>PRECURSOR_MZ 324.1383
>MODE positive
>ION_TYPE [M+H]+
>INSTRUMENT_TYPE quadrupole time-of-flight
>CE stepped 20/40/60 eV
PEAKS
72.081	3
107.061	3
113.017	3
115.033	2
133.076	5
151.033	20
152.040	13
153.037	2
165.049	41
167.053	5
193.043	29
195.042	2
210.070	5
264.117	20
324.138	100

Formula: C15H21N3O3S
Smiles: CCC(C)(NC(=O)CCc1csc2nc(C)cn12)C(=O)OC
Name: methyl 2-methyl-2-(3-{6-methylimidazo[2,1-b][1,3]thiazol-3-yl}propanamido)butanoate
